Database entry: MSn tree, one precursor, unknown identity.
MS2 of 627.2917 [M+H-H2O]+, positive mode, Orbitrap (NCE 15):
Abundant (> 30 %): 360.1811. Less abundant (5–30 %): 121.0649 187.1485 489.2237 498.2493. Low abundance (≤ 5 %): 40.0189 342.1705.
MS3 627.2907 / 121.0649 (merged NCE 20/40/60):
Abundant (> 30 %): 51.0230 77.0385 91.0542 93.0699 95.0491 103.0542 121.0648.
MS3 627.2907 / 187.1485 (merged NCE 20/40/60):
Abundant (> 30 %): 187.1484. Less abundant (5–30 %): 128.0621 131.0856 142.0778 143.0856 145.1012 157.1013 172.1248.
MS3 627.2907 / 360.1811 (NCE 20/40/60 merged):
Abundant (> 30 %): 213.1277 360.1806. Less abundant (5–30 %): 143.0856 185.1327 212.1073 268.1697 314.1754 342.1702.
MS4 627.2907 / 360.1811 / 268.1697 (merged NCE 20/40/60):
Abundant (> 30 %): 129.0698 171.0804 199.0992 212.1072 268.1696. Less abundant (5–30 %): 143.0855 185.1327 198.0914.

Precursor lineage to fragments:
C33H43N2O10+, minus C25H34N2O9 gives C8H9O+
C33H43N2O10+, minus C19H24N2O10 gives C14H19+
C33H43N2O10+, minus C13H17NO5 gives C20H26NO5+
formula: C33H44N2O11
smiles: CC=CC=CC=CC(=O)OC1C(NC(CCC(=O)O)C(=O)O)C2=C(C(=O)N(C(CCC(=O)O)C(=O)O)C2)C2(C)CCCC(C)(C)C12
